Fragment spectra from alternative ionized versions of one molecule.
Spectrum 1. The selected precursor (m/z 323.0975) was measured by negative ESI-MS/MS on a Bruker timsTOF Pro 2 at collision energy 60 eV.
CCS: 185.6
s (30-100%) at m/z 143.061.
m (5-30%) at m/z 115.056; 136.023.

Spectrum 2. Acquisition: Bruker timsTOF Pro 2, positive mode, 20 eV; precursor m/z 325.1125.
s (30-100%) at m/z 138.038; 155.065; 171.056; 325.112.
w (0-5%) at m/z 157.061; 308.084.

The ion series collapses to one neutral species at 324.1048 from 323.0975 as [M-H]-; 324.1052 from 325.1125 as [M+H]+.
Which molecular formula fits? C17H16N4OS. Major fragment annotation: from the [M-H]- precursor, 143.061 C9H7N2-, 136.023 C7H6NS-. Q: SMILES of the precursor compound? c1ccccc1-c1n[nH]cc1C(=O)NCc1csc(C2CC2)n1. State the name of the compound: N-[(2-cyclopropyl-1,3-thiazol-4-yl)methyl]-3-phenyl-1H-pyrazole-4-carboxamide.
